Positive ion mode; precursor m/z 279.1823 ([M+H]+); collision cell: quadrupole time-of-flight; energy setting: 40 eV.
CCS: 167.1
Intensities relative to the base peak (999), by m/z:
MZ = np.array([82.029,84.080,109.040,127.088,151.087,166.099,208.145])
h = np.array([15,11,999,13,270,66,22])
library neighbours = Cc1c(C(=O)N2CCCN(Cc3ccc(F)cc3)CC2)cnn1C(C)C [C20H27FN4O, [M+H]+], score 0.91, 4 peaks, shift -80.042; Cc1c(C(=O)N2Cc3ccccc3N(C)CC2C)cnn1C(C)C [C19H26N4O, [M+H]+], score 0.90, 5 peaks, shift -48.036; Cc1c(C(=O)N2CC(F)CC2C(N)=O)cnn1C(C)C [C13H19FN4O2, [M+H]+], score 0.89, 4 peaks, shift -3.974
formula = C14H22N4O2
precursor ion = C14H23N4O2+
rdbe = 6
groups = amide; lactam; pyrazole
smiles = Cc1c(C(=O)N2CCCNC(=O)C2C)cnn1C(C)C
